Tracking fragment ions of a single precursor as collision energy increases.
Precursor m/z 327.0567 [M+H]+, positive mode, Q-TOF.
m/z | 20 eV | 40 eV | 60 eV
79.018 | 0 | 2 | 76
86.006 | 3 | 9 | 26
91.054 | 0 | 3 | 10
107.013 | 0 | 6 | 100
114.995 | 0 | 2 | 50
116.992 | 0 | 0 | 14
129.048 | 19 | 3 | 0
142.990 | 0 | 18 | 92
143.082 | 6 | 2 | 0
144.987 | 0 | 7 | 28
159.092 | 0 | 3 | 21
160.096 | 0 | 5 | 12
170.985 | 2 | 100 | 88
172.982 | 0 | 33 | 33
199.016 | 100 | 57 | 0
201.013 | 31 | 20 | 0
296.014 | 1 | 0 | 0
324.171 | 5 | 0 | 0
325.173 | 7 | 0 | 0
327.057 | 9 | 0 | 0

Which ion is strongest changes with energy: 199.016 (C9H8ClO3+) at the low end, 107.013 (C6H3O2+) at the high end.
- So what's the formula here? C14H15ClN2O3S
- What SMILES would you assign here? CCOc1cc(C(=O)N(C)Cc2nccs2)cc(Cl)c1O
